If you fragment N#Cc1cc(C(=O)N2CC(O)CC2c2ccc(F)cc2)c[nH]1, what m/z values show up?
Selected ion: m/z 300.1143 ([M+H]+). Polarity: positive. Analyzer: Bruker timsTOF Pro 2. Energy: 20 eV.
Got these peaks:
                     m/z    RelativeIntensity (%)               Annotation
--------------------------------------------------------------------------
                 86.0608                       12                  C4H8NO+
                119.0248                       49
                147.0615                       11                  C10H8F+
                160.0521                        2
                164.0875                      100                C10H11FN+
                178.0621                        9                C8H8N3O2+
                282.1037                        3              C16H13FN3O+
                300.1143                       43             C16H15FN3O2+
